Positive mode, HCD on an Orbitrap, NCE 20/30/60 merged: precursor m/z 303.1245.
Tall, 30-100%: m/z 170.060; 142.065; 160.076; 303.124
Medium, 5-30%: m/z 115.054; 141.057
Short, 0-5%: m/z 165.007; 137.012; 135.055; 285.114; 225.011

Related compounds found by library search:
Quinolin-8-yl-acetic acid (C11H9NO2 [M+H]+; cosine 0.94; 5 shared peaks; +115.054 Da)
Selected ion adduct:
[M+H]+
What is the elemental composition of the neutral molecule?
C18H14N4O
Looking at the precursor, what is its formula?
C18H15N4O+
Functional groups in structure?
amide; benzene ring; imidazole
Canonical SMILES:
O=C(Nc1nc2ccccc2[nH]1)c1cccc(-n2cccc2)c1
Which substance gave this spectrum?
MKI-1
